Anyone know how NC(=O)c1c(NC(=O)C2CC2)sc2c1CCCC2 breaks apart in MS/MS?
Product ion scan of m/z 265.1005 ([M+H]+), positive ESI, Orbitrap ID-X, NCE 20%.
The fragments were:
180.0480 51 C9H10NOS+
220.0796 57 C12H14NOS+
248.0746 999 C13H14NO2S+
